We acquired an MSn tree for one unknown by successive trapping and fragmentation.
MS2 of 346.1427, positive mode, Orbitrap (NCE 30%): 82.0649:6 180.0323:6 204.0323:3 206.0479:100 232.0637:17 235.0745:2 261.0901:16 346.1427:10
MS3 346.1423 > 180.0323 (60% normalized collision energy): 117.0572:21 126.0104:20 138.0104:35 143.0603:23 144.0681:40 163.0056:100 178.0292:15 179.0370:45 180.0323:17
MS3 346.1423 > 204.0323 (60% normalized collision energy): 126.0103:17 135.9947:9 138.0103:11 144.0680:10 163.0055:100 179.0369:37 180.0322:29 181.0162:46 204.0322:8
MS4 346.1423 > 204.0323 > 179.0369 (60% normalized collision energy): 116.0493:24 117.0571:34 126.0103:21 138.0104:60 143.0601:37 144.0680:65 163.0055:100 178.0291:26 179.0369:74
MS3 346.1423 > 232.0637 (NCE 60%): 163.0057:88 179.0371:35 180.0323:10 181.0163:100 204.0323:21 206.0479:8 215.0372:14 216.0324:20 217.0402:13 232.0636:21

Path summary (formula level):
C17H21ClN5O+ -(C9H14N2O)-> C8H7ClN3+
C17H21ClN5O+ -(C7H14N2O)-> C10H7ClN3+
C17H21ClN5O+ -(C5H10N2O)-> C12H11ClN3+
Adduct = [M+H]+
Formula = C17H20ClN5O
Smiles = O=C(CN1CCN(c2ccc3cc(Cl)cnc3n2)CC1)NC1CC1
